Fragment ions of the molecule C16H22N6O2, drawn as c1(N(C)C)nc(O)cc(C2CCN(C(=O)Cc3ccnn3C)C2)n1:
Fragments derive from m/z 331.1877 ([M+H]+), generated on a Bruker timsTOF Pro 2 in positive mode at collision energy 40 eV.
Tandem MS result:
94.0658 (4, C6H8N+), 95.0614 (55, C5H7N2+), 96.0819 (3, C6H10N+), 108.0453 (3, C6H6NO+), 110.0606 (18, C6H8NO+), 114.0667 (5), 122.0605 (13), 123.0561 (82, C6H7N2O+), 139.0868 (5), 164.0820 (10, C8H10N3O+), 165.0672 (2), 166.0979 (6, C8H12N3O+), 178.0984 (62, C9H12N3O+), 180.1140 (100, C9H14N3O+), 192.1138 (22, C10H14N3O+), 207.1249 (7, C10H15N4O+), 209.1405 (71, C10H17N4O+), 210.1246 (2), 223.1542 (2, C11H19N4O+), 235.1198 (12, C11H15N4O2+)
CCS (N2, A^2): 170.6
